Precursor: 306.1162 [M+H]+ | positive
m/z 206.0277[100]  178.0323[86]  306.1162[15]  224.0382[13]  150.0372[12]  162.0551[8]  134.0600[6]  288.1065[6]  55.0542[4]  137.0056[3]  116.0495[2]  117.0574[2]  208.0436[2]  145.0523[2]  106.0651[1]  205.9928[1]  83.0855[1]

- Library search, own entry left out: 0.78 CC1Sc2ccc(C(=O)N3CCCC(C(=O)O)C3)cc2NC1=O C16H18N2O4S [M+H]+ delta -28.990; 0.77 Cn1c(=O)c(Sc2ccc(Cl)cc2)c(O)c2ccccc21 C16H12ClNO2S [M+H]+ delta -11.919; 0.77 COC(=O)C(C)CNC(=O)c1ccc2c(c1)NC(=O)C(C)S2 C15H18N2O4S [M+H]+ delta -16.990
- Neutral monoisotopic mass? 305.1086
- Possible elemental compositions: C16H19NO3S (+1.2 ppm), C17H12FN5 (+4.1 ppm), C13H17F2NO5 (+4.7 ppm); 17 CHNOPSFCl formulas within 5 ppm
- What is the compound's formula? C16H19NO3S
- Peak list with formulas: 224.0382 C10H10NO3S+; 206.0277 C10H8NO2S+; 178.0323 C9H8NOS+; 162.0551 C9H8NO2+; 134.0600 C8H8NO+
- Predicted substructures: benzene ring; pyridine
- SMILES: Cn1c(=O)c([S+]([O-])C2CCCCC2)c(O)c2ccccc21
- Instrument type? Orbitrap ID-X
- Collision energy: NCE 15/20/60 merged
